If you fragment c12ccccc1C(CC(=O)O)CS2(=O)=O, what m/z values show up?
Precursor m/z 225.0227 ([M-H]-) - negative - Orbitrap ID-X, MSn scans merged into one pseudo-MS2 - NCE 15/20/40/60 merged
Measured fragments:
41.003	7	C2HO-
63.962	10	O2S-
91.055	4	C7H7-
101.040	46	C8H5-
117.034	31	C8H5O-
117.071	6	C9H9-
119.050	100	C8H7O-
161.060	17	C10H9O2-
181.032	4	C9H9O2S-
225.022	19	C10H9O4S-
